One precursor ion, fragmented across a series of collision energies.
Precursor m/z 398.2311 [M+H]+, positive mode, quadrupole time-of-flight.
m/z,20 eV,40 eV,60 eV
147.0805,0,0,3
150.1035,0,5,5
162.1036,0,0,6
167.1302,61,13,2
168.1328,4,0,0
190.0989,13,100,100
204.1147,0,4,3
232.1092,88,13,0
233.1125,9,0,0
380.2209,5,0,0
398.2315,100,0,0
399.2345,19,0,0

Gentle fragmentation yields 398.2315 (C20H28N7O2+) as the main ion, while stronger fragmentation makes 190.0989 (C10H12N3O+) the main ion.
Key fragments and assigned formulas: 232.1092 C12H14N3O2+; 190.0989 C10H12N3O+; 167.1302 C8H15N4+
Give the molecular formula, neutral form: C20H27N7O2
Top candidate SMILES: Cc1cc(CNC(=O)CCc2c(C)c3c(C)nn(C)c3[nH]c2=O)nc(N(C)C)n1
